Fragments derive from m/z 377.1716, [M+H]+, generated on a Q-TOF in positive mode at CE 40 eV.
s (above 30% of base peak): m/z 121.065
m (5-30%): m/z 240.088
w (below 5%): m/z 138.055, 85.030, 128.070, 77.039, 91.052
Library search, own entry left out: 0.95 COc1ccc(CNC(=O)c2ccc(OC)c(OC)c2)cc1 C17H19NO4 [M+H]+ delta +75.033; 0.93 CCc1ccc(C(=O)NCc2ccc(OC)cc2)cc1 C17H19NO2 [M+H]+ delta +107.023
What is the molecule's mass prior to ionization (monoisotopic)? 376.1634
Which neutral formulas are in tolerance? C12H22ClFN10O (-2.0 ppm), C19H24N2O6 (+2.4 ppm), C19H25ClN4O2 (-6.1 ppm); 94 CHNOPSFCl formulas within 10 ppm
Neutral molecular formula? C19H24N2O6
Best-matching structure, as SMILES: O1CCN(C(=O)C2CC(=O)N(Cc3ccc(OC)cc3)C2)CC1CC(=O)O
